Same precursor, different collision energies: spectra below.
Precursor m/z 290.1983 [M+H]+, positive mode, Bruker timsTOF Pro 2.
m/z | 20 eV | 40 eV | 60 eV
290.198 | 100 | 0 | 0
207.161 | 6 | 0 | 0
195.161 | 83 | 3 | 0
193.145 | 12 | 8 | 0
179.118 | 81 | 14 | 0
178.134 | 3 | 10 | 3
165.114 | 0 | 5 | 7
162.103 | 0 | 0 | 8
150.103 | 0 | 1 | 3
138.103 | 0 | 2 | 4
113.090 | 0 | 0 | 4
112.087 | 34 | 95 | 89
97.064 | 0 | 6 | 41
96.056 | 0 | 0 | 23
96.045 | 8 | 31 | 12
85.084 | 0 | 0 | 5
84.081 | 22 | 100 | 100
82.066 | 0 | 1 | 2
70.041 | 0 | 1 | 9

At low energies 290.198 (C15H24N5O+) dominates the spectrum; 84.081 (C5H10N+) does so at high energies.
Can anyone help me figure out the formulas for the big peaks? 195.161 C10H19N4+, 193.145 C10H17N4+, 179.118 C10H15N2O+, 178.134 C10H16N3+, 112.087 C5H10N3+, 96.056 C4H6N3+, 96.045 C5H6NO+, 84.081 C5H10N+. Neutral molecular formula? C15H23N5O. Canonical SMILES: Cc1oncc1CN1CCCCC1c1n[nH]c(C(C)C)n1.
